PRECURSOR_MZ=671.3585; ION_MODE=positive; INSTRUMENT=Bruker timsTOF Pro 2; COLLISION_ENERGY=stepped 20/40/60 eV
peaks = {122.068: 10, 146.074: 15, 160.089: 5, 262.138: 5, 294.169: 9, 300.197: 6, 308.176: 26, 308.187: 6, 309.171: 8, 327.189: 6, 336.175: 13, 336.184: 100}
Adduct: [2M+H]+
Neutral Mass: 335.1746
Formula: C19H21N5O
Rdbe: 12
Groups: benzene ring; morpholine
Smiles: Cc1ccc(-n2nnnc2N2CCOC(C)(c3ccccc3)C2)cc1
